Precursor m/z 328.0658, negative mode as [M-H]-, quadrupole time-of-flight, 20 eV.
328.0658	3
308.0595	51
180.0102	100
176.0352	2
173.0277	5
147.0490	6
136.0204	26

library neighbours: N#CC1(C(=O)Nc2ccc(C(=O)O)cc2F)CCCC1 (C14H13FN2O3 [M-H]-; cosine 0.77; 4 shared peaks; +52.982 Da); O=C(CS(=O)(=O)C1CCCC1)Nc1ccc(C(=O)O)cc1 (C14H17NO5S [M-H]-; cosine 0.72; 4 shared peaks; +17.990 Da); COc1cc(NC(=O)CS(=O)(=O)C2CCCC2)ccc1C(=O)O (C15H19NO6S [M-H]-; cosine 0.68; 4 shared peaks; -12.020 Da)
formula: C14H16FNO5S
fragments: 308.0595 C14H14NO5S-, 180.0102 C8H3FNO3-, 173.0277 C7H9O3S-, 147.0490 C6H11O2S-, 136.0204 C7H3FNO-
groups: carboxylic acid, amide, sulfone, benzene ring, aryl fluoride
smiles: O=C(CS(=O)(=O)C1CCCC1)Nc1cc(C(=O)O)ccc1F
